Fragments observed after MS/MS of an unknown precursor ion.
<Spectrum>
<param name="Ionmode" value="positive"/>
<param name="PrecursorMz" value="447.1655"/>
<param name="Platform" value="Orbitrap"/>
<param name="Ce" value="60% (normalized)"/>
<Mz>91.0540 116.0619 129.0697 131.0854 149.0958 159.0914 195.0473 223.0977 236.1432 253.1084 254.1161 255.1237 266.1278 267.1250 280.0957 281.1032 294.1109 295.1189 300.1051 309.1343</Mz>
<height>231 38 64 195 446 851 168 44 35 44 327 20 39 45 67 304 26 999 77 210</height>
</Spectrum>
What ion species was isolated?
[M+H]+
Formula:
C24H22N4O5
2D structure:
COc1ccc2nc(-c3ccc(C)c(NC(=O)C(C)Oc4ccc5c(c4)OCO5)c3)cn2n1
